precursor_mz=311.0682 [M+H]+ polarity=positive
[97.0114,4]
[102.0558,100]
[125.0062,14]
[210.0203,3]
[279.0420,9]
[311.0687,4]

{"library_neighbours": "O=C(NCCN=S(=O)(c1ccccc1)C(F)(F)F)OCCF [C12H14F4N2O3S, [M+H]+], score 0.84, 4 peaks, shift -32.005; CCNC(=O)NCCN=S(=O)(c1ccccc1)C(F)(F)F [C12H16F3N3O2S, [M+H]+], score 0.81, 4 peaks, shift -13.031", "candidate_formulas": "C11H13F3N2O3S (+3.3 ppm), C7H13F3N2O8 (-4.8 ppm), C11H8F2N6O3 (-5.4 ppm), C8H11F5N2O5 (+6.8 ppm), C11H16ClF5S (+9.0 ppm); 78 CHNOPSFCl formulas within 10 ppm", "formula": "C11H13F3N2O3S", "smiles": "c1(S(=O)(=NCCNC(=O)OC)C(F)(F)F)ccccc1", "instrument": "Bruker timsTOF Pro 2", "collision_energy": "20/40/60 eV combined"}
